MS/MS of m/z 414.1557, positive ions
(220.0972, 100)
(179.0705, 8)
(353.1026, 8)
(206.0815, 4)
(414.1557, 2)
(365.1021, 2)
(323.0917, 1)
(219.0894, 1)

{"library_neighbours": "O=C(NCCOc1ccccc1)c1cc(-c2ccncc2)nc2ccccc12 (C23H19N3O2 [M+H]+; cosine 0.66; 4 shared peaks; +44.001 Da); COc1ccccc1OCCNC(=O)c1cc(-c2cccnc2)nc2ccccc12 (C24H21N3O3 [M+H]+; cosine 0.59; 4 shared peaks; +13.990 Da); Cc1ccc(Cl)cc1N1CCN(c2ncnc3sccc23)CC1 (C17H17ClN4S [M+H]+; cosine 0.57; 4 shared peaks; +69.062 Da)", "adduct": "[M+H]+", "formula": "C22H23NO7", "fragments": "353.1026 C20H17O6+, 220.0972 C12H14NO3+, 179.0705 C10H11O3+", "class": "Phthalide isoquinolines", "smiles": "COc1ccc2c(c1OC)C(=O)OC2C1c2c(cc3c(c2OC)OCO3)CCN1C", "name": "noscapine", "instrument": "Orbitrap ID-X", "collision_energy": "NCE 30%"}
